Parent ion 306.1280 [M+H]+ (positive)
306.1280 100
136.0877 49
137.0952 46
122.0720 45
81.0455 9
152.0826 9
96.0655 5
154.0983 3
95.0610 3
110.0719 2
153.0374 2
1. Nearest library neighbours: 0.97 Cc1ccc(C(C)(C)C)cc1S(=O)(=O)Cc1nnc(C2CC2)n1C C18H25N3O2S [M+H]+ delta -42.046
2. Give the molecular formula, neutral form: C15H19N3O2S
3. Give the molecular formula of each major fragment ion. 136.0877 C7H10N3+, 122.0720 C6H8N3+, 81.0455 C4H5N2+
4. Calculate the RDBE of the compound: 8
5. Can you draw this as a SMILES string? Cc1ccc(S(=O)(=O)Cc2nnc(C3CC3)n2C)cc1C
6. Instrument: Bruker timsTOF Pro 2
7. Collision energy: stepped 20/40/60 eV
8. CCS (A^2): 174.6
